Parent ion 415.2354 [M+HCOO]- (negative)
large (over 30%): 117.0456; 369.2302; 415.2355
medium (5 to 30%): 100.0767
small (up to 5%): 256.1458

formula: C21H30N4O2
name: N-(3-{3-[(1H-1,3-benzodiazol-1-yl)methyl]piperidin-1-yl}-3-oxopropyl)-3-methylbutanamide
smiles: c1ccc2ncn(CC3CCCN(C(=O)CCNC(=O)CC(C)C)C3)c2c1
instrument: Bruker timsTOF Pro 2
collision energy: 20/40/60 eV combined
ccs: 205.1
